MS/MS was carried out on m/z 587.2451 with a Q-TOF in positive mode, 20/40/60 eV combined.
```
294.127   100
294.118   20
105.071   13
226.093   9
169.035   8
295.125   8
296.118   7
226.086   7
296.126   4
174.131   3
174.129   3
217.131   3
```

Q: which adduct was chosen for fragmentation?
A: [2M+H]+
Q: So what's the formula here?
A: C14H19N3O2S
Q: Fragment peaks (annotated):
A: 294.127 C14H20N3O2S+, 105.071 C8H9+
Q: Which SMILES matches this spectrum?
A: Cc1ccc(C)c(S(=O)(=O)NCCCn2ccnc2)c1
